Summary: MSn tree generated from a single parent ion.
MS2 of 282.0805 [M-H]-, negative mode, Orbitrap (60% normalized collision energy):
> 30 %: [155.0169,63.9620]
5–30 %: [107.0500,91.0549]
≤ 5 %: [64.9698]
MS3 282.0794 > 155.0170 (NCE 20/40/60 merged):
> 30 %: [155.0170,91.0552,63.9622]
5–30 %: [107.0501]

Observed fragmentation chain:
C13H16NO4S- -(C6H9NO2)-> C7H7O2S-
- Which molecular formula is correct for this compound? C13H17NO4S
- Give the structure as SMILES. Cc1ccc(S(=O)(=O)N2CCCCC2C(=O)O)cc1
